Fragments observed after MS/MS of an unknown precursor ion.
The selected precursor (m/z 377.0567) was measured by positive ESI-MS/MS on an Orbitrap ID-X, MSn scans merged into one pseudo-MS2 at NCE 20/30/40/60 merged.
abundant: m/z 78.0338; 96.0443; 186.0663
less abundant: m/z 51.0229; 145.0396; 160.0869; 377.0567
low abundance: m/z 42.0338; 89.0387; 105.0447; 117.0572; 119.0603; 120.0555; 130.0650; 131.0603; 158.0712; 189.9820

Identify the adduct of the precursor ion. [M+H]+
Ion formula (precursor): C17H15Cl2N4O2+
The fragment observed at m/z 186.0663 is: C10H8N3O+
What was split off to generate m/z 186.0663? C7H7Cl2NO
What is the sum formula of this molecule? C17H14Cl2N4O2
Total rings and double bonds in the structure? 12
Functional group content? amide; methoxy; benzene ring; pyridine; pyrazole; aryl chloride
Structure, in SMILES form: COc1c(Cl)cc(NC(=O)c2cnn(-c3ccccn3)c2C)cc1Cl
What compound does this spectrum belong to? N-(3,5-dichloro-4-methoxyphenyl)-5-methyl-1-(pyridin-2-yl)-1H-pyrazole-4-carboxamide
